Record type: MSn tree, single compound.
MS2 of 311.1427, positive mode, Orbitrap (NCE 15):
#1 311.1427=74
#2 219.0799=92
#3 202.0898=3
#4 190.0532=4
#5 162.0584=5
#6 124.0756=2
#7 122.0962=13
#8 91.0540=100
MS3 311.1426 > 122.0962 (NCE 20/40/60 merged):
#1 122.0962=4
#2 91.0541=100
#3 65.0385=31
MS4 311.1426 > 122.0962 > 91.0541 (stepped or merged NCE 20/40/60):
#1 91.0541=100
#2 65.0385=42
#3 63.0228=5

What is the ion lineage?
C15H23N2O3S+ -(C7H11NO3S)-> C8H12N+ -(CH5N)-> C7H7+
adduct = [M+H]+
formula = C15H22N2O3S
smiles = CN(Cc1ccccc1)C(=O)C1CCN(S(C)(=O)=O)CC1
